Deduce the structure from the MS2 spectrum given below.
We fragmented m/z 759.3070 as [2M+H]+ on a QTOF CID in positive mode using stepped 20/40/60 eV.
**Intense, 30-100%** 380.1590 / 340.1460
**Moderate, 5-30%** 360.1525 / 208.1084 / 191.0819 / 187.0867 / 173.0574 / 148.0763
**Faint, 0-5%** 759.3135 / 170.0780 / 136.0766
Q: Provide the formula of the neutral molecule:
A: C19H20F3N3O2
Q: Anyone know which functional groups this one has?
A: amide; urea; benzene ring; trifluoromethyl
Q: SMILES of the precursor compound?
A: CNC(=O)c1ccc(CNC(=O)NC(C)c2ccc(C(F)(F)F)cc2)cc1
Q: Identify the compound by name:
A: N-methyl-4-[({[(1R)-1-[4-(trifluoromethyl)phenyl]ethyl]carbamoyl}amino)methyl]benzamide
